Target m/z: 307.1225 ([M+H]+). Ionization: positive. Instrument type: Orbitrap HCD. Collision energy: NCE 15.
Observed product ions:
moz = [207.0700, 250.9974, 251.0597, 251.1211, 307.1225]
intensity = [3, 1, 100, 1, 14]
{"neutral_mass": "306.1150", "candidate_formulas": "C8H17F3N4O5 (+0.4 ppm), C14H18N4O2S (+0.6 ppm), C10H21ClF2N2O4 (-1.9 ppm), C9H13F3N8O (-4.0 ppm), C13H22O6S (+4.9 ppm); 22 CHNOPSFCl formulas within 5 ppm", "formula": "C14H18N4O2S", "smiles": "CC(C)(C)OC(=O)NC1CN(c2ncnc3ccsc23)C1"}
